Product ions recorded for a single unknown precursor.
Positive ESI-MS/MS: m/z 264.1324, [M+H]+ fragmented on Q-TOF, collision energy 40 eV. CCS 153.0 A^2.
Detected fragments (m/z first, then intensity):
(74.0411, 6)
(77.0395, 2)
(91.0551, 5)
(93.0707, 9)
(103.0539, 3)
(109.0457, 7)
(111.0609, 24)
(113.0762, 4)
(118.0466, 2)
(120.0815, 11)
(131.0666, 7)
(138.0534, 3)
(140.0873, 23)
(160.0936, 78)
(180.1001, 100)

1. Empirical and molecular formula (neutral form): C11H16F3N3O
2. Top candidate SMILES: Cc1noc(CN2CCC(C(F)(F)F)C2(C)C)n1
